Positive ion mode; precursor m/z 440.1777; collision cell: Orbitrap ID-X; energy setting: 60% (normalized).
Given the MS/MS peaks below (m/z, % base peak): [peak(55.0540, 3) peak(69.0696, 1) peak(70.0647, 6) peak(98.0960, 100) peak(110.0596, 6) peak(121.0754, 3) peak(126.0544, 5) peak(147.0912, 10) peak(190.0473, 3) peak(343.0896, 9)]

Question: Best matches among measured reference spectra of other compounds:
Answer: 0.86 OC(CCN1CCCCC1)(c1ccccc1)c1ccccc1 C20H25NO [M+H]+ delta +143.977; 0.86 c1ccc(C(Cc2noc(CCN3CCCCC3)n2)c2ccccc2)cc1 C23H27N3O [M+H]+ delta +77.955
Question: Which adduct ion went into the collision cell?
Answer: [M+H]+
Question: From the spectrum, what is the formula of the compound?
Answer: C21H24F3N3O4
Question: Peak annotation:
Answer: 343.0896 C15H14F3N2O4+, 147.0912 C9H11N2+, 98.0960 C6H12N+
Question: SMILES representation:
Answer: COc1cn(CC(=O)Nc2ccc(OC(F)(F)F)cc2)c(CN2CCCCC2)cc1=O
